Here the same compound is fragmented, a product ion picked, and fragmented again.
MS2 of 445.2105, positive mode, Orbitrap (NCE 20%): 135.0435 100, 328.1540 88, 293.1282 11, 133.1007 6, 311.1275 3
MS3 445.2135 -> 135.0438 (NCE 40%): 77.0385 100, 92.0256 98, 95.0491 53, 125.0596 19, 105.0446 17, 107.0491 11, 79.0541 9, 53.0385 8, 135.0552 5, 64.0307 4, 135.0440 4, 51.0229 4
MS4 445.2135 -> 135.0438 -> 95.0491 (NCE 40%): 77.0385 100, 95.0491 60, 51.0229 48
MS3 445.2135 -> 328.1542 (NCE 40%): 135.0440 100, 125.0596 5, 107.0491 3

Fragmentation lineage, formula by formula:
C27H29N2O4+ -(C19H22N2O2)-> C8H7O2+ -(C2O)-> C6H7O+
C27H29N2O4+ -(C8H7N)-> C19H22NO4+
{"adduct": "[M+H]+", "formula": "C27H28N2O4", "smiles": "CCOc1ccc(C(CNC(=O)c2cccc(OC)c2)c2c[nH]c3ccccc23)cc1OC"}
